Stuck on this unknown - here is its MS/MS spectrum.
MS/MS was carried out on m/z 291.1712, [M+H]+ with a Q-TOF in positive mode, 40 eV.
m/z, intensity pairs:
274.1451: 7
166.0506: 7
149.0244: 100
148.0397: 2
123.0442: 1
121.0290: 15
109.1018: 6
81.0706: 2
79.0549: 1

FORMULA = C16H22N2O3
SMILES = NCC(NC(=O)c1ccc(C(=O)O)cc1)C1CCCCC1
